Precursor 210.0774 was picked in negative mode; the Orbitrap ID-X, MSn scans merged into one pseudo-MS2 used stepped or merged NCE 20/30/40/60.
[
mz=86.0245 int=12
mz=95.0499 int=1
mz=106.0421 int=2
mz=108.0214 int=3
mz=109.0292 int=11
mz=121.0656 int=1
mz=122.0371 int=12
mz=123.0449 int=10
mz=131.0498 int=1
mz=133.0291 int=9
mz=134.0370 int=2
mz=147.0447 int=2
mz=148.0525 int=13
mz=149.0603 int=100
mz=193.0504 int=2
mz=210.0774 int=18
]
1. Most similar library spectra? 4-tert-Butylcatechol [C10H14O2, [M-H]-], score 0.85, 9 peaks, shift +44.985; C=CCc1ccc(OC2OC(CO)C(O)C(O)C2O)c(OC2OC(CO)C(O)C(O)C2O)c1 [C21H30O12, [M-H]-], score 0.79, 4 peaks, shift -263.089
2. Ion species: [M-H]-
3. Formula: C10H13NO4
4. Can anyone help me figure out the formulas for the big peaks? 149.0603 C9H9O2-; 148.0525 C9H8O2-; 122.0371 C7H6O2-; 109.0292 C6H5O2-; 86.0245 C3H4NO2-
5. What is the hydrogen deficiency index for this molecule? 5
6. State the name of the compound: methyldopa
7. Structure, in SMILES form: CC(N)(Cc1ccc(O)c(O)c1)C(=O)O
